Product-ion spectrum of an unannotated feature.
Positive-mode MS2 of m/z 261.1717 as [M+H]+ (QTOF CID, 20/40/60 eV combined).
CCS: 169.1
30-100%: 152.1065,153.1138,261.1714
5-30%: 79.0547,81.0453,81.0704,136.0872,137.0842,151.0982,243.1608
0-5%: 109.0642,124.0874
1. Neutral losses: H2O (water) to 243.1608
2. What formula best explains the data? C14H20N4O
3. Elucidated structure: CN(C)c1nccc(CNC(=O)C2CC2C2CC2)n1
4. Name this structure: (1R,2S)-N-{[2-(dimethylamino)pyrimidin-4-yl]methyl}-[1,1'-bi(cyclopropane)]-2-carboxamide
